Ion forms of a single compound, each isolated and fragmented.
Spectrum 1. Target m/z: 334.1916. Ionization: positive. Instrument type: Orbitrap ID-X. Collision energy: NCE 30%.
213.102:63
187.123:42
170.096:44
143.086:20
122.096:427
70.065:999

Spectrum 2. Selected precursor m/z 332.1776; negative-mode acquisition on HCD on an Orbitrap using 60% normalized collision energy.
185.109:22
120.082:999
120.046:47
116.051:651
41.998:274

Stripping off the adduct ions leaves 333.1843 from 334.1916 as [M+H]+; 333.1849 from 332.1776 as [M-H]-.
{"formula": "C21H23N3O", "fragments": "from the [M+H]+ precursor, 213.102 C13H13N2O+; 187.123 C12H15N2+; 170.096 C12H12N+; 122.096 C8H12N+; 70.065 C4H8N+", "smiles": "CCc1ccc(NC(=O)N2CCCC2C(C#N)c2ccccc2)cc1"}
